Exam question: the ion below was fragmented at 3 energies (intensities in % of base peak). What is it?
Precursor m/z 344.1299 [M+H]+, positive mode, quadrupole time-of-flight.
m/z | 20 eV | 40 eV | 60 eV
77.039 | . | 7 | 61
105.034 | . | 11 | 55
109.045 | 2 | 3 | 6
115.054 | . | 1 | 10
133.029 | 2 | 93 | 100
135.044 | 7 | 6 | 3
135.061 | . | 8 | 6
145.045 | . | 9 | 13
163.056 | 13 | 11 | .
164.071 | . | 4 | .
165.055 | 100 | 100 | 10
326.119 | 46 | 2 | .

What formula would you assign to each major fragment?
326.119 C19H17FNO3+, 163.056 C10H8FO+, 145.045 C10H6F+, 133.029 C8H5O2+, 105.034 C7H5O+, 77.039 C6H5+
Based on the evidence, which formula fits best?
C19H18FNO4
Proposed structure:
C(=O)(NCc1ccc(OC)c(C(=O)O)c1)C1CC1c1ccc(F)cc1
